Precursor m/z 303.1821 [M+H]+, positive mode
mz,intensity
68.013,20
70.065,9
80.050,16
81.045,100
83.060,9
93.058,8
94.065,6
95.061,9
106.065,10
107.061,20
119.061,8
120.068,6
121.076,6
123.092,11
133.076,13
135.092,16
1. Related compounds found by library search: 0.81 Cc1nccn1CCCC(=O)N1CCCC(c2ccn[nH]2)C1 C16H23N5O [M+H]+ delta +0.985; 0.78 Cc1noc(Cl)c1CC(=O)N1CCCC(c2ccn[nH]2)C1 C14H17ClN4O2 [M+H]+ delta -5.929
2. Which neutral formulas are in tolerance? C16H22N4O2 (+1.8 ppm), C11H22F4N4O (+6.1 ppm), C13H26N4O2S (-9.3 ppm); 16 CHNOPSFCl formulas within 10 ppm
3. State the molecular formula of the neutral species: C16H22N4O2
4. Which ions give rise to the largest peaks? 107.061 C6H7N2+, 81.045 C4H5N2+, 68.013 C3H2NO+
5. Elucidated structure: CCC(C)c1cc(C(=O)N2CCCC(c3ccn[nH]3)C2)on1
6. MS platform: Bruker timsTOF Pro 2
7. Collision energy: 60 eV
8. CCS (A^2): 177.7
